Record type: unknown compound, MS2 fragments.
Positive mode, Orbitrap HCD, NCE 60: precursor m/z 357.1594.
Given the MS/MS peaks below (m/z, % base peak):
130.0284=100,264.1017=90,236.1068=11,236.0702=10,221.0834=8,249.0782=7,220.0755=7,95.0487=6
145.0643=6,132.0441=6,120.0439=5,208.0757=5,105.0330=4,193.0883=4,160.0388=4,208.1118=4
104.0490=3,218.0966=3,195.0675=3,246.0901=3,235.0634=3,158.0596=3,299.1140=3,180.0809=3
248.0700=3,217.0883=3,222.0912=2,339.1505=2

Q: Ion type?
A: [M+H]+
Q: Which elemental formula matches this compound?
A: C23H20N2O2
Q: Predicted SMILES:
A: O=C1c2ccccc2NC(c2ccc3c(c2)CC(C)O3)N1c1ccccc1
